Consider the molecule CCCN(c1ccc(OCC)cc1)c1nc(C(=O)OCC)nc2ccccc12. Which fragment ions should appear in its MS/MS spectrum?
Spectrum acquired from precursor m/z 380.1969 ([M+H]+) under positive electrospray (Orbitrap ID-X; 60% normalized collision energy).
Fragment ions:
108.0443 21
133.0886 8 C9H11N+
136.0756 7 C8H10NO+
150.0912 43 C9H12NO+
178.1226 78 C11H16NO+
235.0741 9
236.0819 100
237.0897 9
238.0975 17 C14H12N3O+
264.1132 25 C16H14N3O+
266.1287 20 C16H16N3O+
308.1758 7 C19H22N3O+
